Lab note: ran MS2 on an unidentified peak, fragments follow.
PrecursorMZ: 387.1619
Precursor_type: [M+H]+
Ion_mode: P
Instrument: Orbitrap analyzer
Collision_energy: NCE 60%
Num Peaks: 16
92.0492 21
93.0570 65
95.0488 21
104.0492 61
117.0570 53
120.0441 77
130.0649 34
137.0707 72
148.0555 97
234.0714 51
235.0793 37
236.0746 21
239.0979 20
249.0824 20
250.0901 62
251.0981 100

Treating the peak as [M+H]+ leaves a neutral of 387.1619 - 1.0073 = 386.1546 Da.
Mass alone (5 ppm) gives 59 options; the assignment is C23H19FN4O, error +0.9 ppm, RDBE 16.
Main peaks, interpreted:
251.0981 C16H12FN2+, loss of C7H8N2O
250.0901 C16H11FN2+, loss of C7H9N2O
137.0707 C7H9N2O+, loss of C16H11FN2
120.0441 C7H6NO+, loss of C16H14FN3
104.0492 C7H6N+, loss of C16H14FN3O
The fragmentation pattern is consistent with O=C(Cc1cccnc1)NCc1cn(-c2ccccc2)nc1-c1ccc(F)cc1, formula C23H19FN4O.
Heads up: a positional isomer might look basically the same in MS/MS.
